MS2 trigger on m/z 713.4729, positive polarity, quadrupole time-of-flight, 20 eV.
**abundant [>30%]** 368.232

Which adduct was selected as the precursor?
[2M+Na]+
Exact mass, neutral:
345.2416
What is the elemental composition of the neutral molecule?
C20H31N3O2
